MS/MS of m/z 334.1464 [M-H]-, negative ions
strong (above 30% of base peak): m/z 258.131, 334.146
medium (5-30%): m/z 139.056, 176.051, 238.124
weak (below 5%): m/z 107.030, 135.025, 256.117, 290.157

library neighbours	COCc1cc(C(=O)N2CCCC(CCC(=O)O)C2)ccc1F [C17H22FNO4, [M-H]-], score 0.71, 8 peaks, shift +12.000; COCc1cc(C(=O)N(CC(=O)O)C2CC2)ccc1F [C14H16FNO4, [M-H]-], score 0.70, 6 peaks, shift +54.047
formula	C18H22FNO4
precursor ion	C18H21FNO4-
smiles	O(C)Cc1cc(C(=O)N2C(C(=O)O)CC3CCCCC32)ccc1F
instrument	Bruker timsTOF Pro 2
collision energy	20/40/60 eV combined
ccs	178.3
